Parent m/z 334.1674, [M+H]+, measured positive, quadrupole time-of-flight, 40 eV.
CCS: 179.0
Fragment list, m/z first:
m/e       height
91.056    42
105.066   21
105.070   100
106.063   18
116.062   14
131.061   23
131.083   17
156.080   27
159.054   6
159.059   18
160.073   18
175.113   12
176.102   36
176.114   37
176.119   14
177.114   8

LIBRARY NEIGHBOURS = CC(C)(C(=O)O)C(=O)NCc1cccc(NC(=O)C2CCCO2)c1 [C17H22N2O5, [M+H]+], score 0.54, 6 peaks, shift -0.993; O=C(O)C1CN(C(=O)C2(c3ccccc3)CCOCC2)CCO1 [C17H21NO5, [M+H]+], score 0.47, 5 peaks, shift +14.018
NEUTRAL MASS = 333.1590
CANDIDATE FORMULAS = C11H21ClFN9 (+2.6 ppm), C19H19N5O (+3.5 ppm), C15H25ClFN3O2 (-5.4 ppm), C10H22F3N5O4 (-6.8 ppm); 33 CHNOPSFCl formulas within 10 ppm
FORMULA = C19H19N5O
FRAGMENTS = 156.080 C11H10N+; 106.063 C7H8N+; 105.070 C8H9+
SMILES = O=C(Cc1ccc(-n2cnnn2)cc1)NCC1CC1c1ccccc1
NAME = N-[(2-phenylcyclopropyl)methyl]-2-[4-(1H-1,2,3,4-tetrazol-1-yl)phenyl]acetamide
